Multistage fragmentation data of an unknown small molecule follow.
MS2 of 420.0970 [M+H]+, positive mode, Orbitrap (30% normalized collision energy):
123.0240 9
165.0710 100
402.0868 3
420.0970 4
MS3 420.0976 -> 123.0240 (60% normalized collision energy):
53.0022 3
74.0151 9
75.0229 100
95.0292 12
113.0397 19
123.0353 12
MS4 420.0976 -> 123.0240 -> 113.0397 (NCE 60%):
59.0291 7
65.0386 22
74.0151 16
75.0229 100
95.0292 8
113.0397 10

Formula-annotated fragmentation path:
C21H24BrFNO2+ -(C14H20BrNO)-> C7H4FO+
Molecular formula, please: C21H23BrFNO2. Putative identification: bromperidol. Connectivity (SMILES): O=C(CCCN1CCC(O)(c2ccc(Br)cc2)CC1)c1ccc(F)cc1.
